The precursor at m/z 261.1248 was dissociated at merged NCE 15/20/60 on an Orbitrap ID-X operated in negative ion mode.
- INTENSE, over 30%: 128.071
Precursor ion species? [M-H]-. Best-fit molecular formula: C14H18N2O3. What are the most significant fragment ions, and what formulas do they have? 128.071 C6H10NO2-. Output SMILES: Cc1cccc(NC(=O)N2CCC(C(=O)O)CC2)c1.
